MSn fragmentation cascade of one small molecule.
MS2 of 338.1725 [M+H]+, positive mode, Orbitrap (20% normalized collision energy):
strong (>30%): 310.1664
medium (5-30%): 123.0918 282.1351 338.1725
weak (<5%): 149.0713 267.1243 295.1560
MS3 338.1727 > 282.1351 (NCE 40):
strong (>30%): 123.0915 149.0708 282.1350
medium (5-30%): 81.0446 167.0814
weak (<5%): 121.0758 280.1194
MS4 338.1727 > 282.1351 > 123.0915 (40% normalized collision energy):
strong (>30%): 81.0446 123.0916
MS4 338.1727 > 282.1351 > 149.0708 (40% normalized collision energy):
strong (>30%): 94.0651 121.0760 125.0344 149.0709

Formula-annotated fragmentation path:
C17H20N7O+ -(C2H4N2)-> C15H16N5O+ -(C8H5N3O)-> C7H11N2+
C17H20N7O+ -(C2H4N2)-> C15H16N5O+ -(C7H7N3)-> C8H9N2O+
{"formula": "C17H19N7O", "smiles": "CCn1nnnc1-c1cccc(NC(=O)c2cnc3n2CCCC3)c1"}
